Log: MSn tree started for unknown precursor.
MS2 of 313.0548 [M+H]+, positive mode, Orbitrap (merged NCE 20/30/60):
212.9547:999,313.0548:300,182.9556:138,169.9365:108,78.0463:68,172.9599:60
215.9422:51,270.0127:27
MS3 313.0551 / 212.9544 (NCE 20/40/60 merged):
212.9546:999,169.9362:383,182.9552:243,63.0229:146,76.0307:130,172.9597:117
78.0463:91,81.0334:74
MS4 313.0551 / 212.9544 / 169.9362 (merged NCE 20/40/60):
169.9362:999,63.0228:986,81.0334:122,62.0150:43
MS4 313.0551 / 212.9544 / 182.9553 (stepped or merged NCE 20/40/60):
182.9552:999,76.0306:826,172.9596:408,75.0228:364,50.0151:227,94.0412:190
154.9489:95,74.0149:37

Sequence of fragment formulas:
C13H18BrN2O2+, minus C5H12N2 gives C8H6BrO2+, minus C2H3O gives C6H3BrO+
FORMULA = C13H17BrN2O2
SMILES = COc1ccc(Br)cc1C(=O)N1CCN(C)CC1
